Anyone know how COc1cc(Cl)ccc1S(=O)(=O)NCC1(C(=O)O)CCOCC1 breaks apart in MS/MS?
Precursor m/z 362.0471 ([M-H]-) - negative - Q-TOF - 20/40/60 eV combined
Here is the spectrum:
77.9657 7
140.9988 13
187.9581 8
219.9842 100
362.0465 50
